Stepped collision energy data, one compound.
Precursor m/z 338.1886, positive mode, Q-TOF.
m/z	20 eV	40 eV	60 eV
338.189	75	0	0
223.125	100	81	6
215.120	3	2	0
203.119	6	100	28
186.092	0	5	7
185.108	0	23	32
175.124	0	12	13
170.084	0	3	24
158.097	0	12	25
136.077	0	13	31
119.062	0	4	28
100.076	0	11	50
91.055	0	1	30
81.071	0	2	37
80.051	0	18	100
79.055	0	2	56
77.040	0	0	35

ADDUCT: [M+H]+
FRAGMENTS: 223.125 C12H16FN2O+, 203.119 C9H16FN2O2+, 185.108 C9H14FN2O+, 175.124 C8H16FN2O+, 170.084 C8H11FN2O+, 158.097 C8H13FNO+, 100.076 C5H10NO+
FORMULA: C17H24FN3O3
SMILES: O=C(C1CC(F)CN1Cc1noc2c1CCCC2)N1CCOCC1
